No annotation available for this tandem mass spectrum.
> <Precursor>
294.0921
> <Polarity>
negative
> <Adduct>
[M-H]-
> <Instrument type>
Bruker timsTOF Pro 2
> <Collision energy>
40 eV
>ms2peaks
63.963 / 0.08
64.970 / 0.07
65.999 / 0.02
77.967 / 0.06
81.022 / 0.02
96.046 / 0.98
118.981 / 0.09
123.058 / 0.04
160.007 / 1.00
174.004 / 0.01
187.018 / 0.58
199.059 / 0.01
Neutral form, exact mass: 295.0991
Ion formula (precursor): C13H16N3O3S-
Note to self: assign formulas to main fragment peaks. 187.018 C6H7N2O3S-; 160.007 C5H6NO3S-; 96.046 C5H6NO-; 64.970 HO2S-; 63.963 O2S-
Which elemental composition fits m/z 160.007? C5H6NO3S-
For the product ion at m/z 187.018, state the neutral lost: C7H9N
Composition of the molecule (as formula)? C13H17N3O3S
Unsaturation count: 7
Which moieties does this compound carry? primary amine, sulfonamide, benzene ring
Give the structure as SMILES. o1nc(C)c(S(=O)(=O)NCC(N)c2ccccc2)c1C
